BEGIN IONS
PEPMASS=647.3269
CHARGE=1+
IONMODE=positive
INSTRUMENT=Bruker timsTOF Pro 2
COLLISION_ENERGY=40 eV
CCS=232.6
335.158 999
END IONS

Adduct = [2M+Na]+
Neutral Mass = 312.1685
Formula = C15H24N2O5
Precursor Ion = C30H48N4NaO10+
Fragments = 335.158 C15H24N2NaO5+
Rdbe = 5
